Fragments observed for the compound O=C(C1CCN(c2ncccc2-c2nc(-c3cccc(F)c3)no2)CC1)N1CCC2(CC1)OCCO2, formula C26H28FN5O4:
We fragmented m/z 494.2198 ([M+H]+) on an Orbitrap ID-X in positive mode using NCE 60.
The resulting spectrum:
TALL, >30%: 215.082 / 187.086 [C11H11N2O+] / 169.076 [C11H9N2+] / 133.039 / 83.049 [C5H7O+]
MEDIUM, 5-30%: 269.084 [C14H10FN4O+] / 238.145 / 197.071 [C12H9N2O+] / 185.071 [C11H9N2O+] / 159.091 [C10H11N2+] / 159.055 / 151.050 / 144.101 [C7H14NO2+] / 142.049 [C6H8NO3+] / 124.039 [C6H6NO2+] / 121.039
